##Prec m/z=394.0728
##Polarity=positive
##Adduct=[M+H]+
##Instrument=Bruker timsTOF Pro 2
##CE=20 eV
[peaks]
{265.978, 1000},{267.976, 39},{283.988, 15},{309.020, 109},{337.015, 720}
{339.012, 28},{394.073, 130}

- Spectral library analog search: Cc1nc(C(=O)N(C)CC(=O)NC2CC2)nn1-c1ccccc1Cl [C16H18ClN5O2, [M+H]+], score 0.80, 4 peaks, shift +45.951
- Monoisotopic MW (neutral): 393.0647
- Best-fit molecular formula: C18H17Cl2N3O3
- Top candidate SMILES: CN(CC(=O)NC1CC1)C(=O)c1ccc(Oc2cccc(Cl)c2Cl)nc1
